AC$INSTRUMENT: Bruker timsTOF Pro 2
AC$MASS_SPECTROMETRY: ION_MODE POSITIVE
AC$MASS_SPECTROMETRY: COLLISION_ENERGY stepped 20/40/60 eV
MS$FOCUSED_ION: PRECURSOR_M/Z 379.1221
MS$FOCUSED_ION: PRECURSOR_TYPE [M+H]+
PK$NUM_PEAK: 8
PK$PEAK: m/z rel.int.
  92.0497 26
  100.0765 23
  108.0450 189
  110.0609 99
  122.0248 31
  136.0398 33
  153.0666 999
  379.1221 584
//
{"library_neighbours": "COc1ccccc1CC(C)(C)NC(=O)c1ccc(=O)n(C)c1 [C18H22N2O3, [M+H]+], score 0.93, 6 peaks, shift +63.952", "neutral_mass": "378.1146", "formula": "C19H20ClFN2O3", "fragments": "136.0398 C7H6NO2+", "name": "N-{4-[(2-chloro-4-fluorophenyl)methyl]oxan-4-yl}-1-methyl-6-oxo-1,6-dihydropyridine-3-carboxamide", "smiles": "Cn1cc(C(=O)NC2(Cc3ccc(F)cc3Cl)CCOCC2)ccc1=O"}
